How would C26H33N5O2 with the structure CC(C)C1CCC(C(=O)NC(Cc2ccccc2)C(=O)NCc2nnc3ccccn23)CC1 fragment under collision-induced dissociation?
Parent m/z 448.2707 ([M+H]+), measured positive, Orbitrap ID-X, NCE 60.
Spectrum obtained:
# 30-100%
69.0695 [C5H9+] / 120.0552 [C6H6N3+] / 120.0803 [C8H10N+] / 132.0552 [C7H6N3+] / 149.0818 [C7H9N4+]
# 5-30%
83.0851 [C6H11+]
# 0-5%
55.0540 [C4H7+] / 57.0695 [C4H9+] / 96.0441 [C5H6NO+] / 125.1320 [C9H17+]
